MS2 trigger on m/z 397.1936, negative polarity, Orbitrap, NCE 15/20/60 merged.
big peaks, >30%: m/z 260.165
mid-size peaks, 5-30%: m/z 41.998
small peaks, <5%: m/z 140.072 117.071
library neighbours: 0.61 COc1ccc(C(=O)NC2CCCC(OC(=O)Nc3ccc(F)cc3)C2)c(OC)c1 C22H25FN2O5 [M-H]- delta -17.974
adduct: [M-H]-
formula: C23H27FN2O3
fragments: 260.165 C16H22NO2-; 41.998 CNO-
smiles: CCC(C(=O)NC1CCCC(OC(=O)Nc2ccc(F)cc2)C1)c1ccccc1
